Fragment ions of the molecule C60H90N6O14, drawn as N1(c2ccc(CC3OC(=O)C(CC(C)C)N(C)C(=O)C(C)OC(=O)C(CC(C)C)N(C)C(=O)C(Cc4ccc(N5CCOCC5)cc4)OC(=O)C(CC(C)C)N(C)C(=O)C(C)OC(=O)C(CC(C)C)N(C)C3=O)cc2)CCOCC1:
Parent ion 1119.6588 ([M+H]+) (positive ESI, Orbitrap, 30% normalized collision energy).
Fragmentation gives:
over 30%:
182.1178 / 176.1072 [C11H14NO+]
5 to 30%:
343.2015 / 200.1283 / 172.1335 / 100.1121 / 216.1022 / 154.1227
